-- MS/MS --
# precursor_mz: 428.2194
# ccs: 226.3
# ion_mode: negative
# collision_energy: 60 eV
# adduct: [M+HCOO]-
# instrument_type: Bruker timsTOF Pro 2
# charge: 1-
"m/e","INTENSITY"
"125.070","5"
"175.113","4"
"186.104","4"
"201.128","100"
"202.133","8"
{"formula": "C22H29N3O3", "fragments": "201.128 C14H17O-; 186.104 C11H12N3-; 175.113 C12H15O-; 125.070 C6H9N2O-", "rdbe": "10", "groups": "amide; benzene ring", "smiles": "CC(C)c1ccc2c(c1)C1(CCO2)CC1C(=O)NCCc1nc(C(C)C)no1"}
